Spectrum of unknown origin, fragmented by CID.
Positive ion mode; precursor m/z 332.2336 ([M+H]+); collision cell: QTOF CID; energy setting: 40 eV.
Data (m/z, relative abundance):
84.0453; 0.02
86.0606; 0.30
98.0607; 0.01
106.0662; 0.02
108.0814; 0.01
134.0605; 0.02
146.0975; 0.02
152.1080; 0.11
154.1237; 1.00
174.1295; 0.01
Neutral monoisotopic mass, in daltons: 331.2260
Which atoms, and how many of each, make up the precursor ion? C19H30N3O2+
What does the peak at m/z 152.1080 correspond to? C9H14NO+
Molecular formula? C19H29N3O2
From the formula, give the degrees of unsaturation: 7
Give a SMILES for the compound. CN(C)Cc1cccc(NC(=O)C2COCCN2CC2CCC2)c1
Substance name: 4-(cyclobutylmethyl)-N-{3-[(dimethylamino)methyl]phenyl}morpholine-3-carboxamide
